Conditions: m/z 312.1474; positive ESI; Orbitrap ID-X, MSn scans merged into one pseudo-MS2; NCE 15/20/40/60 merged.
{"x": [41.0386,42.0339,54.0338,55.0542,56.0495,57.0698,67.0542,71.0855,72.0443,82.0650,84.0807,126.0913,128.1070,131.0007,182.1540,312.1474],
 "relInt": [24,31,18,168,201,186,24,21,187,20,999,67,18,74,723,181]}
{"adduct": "[M+H]+", "formula": "C15H22ClN3O2", "fragments": "182.1540 C11H20NO+, 84.0807 C5H10N+, 56.0495 C3H6N+", "groups": "amide, piperidine, pyrimidine, aryl chloride", "smiles": "Clc1cnc(OC2CCN(C(=O)CC(C)(C)C)CC2)nc1"}
